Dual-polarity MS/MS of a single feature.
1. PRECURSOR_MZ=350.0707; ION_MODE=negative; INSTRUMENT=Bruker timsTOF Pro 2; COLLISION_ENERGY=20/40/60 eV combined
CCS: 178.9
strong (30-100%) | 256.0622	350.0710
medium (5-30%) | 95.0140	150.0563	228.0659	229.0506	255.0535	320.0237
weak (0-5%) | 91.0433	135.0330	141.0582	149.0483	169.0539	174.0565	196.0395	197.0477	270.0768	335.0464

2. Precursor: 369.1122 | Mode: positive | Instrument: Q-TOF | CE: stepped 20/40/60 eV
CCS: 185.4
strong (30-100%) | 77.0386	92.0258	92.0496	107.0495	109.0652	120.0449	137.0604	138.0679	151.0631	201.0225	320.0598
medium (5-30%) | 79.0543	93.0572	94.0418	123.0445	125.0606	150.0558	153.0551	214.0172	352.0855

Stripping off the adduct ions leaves 351.0780 from 350.0707 as [M-H]-; 351.0784 from 369.1122 as [M+NH4]+.
Q: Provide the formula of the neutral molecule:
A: C16H17NO6S
Q: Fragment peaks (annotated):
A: from the [M-H]- precursor, 320.0237 C14H10NO6S-; 150.0563 C8H8NO2-; 135.0330 C7H5NO2-
Q: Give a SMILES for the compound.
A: COC(=O)c1cccc(NS(=O)(=O)c2cc(OC)ccc2OC)c1
